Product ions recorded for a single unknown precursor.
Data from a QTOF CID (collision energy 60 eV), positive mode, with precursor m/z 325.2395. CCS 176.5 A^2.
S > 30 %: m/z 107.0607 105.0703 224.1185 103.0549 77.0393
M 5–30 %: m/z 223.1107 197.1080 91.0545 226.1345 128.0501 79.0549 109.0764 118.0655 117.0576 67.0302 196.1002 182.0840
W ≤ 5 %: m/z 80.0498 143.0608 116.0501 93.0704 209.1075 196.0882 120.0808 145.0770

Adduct [M+H]+ -> M = 325.2395 - 1.0073 = 324.2322 Da
14 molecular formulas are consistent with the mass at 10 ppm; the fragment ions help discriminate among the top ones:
C17H29FN4O -1.0 ppm, 70%
C20H28N4 +2.5 ppm, 100%
C19H33ClN2 -3.1 ppm, 58%
C19H32O4 +6.7 ppm, 32%
C17H32N4S -7.8 ppm, 70%
Of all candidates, C20H28N4 explains the product ions best (+2.5 ppm, RDBE 9).
Main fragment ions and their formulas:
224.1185 C14H14N3+, loss of C6H15N
223.1107 C14H13N3+, loss of C6H16N
197.1080 C13H13N2+, loss of C7H16N2
107.0607 C6H7N2+, loss of C14H22N2
105.0703 C8H9+, loss of C12H20N4
103.0549 C8H7+, loss of C12H22N4
77.0393 C6H5+, loss of C14H24N4; phenyl
Annotation: Cc1cc(C)nc(NCc2ccccc2CN2CCCCCC2)n1, C20H28N4
